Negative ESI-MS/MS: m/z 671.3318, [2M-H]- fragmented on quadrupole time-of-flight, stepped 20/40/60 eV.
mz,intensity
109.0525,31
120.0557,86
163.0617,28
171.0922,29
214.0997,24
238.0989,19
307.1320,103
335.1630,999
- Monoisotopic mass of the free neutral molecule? 336.1699
- Precursor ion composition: C36H39N12O2-
- Assign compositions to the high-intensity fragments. 335.1630 C18H19N6O-, 307.1320 C16H15N6O-, 120.0557 C6H6N3-
- Identify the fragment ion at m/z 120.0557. C6H6N3-
- From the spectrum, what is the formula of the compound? C18H20N6O
- What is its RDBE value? 12
- Can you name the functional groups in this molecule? amide, pyridine, imidazole
- Can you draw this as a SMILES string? [nH]1cnnc1C1(NC(=O)c2ccc3cnc(C4CC4)n3c2C)CCC1
- State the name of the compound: 3-cyclopropyl-5-methyl-N-[1-(4H-1,2,4-triazol-3-yl)cyclobutyl]imidazo[1,5-a]pyridine-6-carboxamide
